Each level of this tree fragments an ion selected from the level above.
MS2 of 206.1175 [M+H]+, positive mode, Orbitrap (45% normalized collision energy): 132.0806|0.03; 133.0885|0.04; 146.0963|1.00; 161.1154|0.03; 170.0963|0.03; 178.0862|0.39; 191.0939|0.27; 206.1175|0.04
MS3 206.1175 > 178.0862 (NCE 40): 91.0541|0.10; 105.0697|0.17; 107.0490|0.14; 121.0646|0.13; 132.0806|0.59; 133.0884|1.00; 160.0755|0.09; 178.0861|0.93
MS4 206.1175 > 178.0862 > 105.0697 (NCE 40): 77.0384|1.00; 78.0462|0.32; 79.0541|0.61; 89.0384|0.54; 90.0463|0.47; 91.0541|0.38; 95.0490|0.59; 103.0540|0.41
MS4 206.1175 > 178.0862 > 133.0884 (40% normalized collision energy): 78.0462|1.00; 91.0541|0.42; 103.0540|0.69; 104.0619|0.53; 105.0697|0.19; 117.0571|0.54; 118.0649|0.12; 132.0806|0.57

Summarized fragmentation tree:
C12H16NO2+ -(C2H4)-> C10H12NO2+ -(C2H3NO2)-> C8H9+
C12H16NO2+ -(C2H4)-> C10H12NO2+ -(CHO2)-> C9H11N+
Question: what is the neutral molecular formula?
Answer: C12H15NO2
Question: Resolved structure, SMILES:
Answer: c1cc2c(cc1CC(=O)O)CCCN2C
